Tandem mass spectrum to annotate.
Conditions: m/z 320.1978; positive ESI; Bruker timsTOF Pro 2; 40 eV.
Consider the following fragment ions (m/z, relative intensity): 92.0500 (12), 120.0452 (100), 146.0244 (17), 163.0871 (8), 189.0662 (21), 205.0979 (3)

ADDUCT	[M+H]+
PRECURSOR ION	C17H26N3O3+
FRAGMENTS	189.0662 C10H9N2O2+, 163.0871 C9H11N2O+, 146.0244 C8H4NO2+, 120.0452 C7H6NO+, 92.0500 C6H6N+
FORMULA	C17H25N3O3
GROUPS	amide; urea; benzene ring; morpholine
NAME	1-[4-(3,3-dimethylmorpholine-4-carbonyl)phenyl]-3-(propan-2-yl)urea
SMILES	CC(C)NC(=O)Nc1ccc(C(=O)N2CCOCC2(C)C)cc1
